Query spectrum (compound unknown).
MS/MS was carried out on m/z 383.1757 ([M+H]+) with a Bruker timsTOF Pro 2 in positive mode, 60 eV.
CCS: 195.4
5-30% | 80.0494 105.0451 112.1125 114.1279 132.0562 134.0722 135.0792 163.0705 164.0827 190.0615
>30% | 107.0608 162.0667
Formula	C17H26N4O4S
Smiles	CC1CCCC(C)N1C(=O)Cn1cnc2c(c1=O)CCN(S(C)(=O)=O)C2
